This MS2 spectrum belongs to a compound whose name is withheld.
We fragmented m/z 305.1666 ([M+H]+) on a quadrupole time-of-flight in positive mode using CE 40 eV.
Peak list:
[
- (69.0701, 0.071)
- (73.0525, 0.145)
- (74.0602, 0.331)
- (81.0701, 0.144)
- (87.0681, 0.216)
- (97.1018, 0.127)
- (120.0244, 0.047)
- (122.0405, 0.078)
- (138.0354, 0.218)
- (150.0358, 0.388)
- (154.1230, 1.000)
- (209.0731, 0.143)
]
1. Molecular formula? C17H21FN2O2
2. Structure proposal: CN(CC1CCCCC1)C(=O)COc1ccc(C#N)c(F)c1
